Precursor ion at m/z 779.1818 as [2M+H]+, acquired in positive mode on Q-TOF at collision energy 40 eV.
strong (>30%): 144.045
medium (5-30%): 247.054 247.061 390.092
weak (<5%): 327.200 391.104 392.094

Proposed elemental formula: C18H19N3O3S2
Q: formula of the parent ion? C36H39N6O6S4+
Fragmentation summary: 144.045 C9H6NO+
Substructures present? amide; sulfonamide; benzene ring; indole; piperazine; thiophene
Please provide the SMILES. Cc1ccc(S(=O)(=O)N2CCN(C(=O)c3c[nH]c4ccccc34)CC2)s1
